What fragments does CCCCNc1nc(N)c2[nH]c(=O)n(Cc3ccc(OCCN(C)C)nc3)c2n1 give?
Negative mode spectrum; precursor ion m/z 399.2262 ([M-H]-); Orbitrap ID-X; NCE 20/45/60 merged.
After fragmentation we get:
MZ=122.023, i=180
MZ=163.037, i=86
MZ=164.045, i=32
MZ=205.120, i=57
MZ=220.107, i=282
MZ=221.115, i=104
MZ=270.074, i=88
MZ=342.154, i=57
MZ=399.225, i=999
